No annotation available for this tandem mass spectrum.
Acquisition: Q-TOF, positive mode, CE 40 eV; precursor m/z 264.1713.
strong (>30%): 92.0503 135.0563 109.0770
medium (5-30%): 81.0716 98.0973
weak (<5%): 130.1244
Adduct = [M+H]+
Formula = C14H21N3O2
Smiles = COC1CCCCC1NC(=O)NCc1ccccn1
